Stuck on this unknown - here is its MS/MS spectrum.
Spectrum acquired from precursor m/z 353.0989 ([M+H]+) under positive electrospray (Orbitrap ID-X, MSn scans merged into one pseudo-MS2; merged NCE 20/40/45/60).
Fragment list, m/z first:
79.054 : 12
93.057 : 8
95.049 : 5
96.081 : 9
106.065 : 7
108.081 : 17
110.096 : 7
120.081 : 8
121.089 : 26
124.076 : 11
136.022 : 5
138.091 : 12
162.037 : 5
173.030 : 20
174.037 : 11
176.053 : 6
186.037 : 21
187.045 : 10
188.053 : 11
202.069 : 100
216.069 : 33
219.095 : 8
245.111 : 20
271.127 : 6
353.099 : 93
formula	C16H20N2O3S2
smiles	O=S1(=O)CC(O)C(N2CCC(c3nc4ccccc4s3)CC2)C1
